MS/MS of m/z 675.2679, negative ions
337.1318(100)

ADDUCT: [2M-H]-
FORMULA: C18H18N4O3
FRAGMENTS: 337.1318 C18H17N4O3-
RDBE: 12
INSTRUMENT: Bruker timsTOF Pro 2
COLLISION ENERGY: 40 eV
CCS: 251.4
